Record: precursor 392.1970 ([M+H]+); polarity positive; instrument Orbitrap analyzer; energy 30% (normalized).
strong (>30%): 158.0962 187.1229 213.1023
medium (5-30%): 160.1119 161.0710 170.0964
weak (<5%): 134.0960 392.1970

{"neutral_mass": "391.1896", "candidate_formulas": "C23H25N3O3 (+0.3 ppm), C21H27F2N3S (+0.9 ppm), C18H28F3N3OS (-2.0 ppm); 39 CHNOPSFCl formulas within 5 ppm", "formula": "C23H25N3O3", "fragments": "213.1023 C13H13N2O+, 187.1229 C12H15N2+, 170.0964 C12H12N+, 160.1119 C11H14N+, 158.0962 C11H12N+", "rdbe": "13", "name": "ETHYL 2-(4-{[(1-METHYL-1,3,4,6-TETRAHYDRO-5H-AZEPINO[5,4,3-CD]INDOL-5-YL)CARBONYL]AMINO}PHENYL)ACETATE", "smiles": "c1(CC(=O)OCC)ccc(NC(=O)N2CCc3cn(C)c4cccc(c34)C2)cc1"}
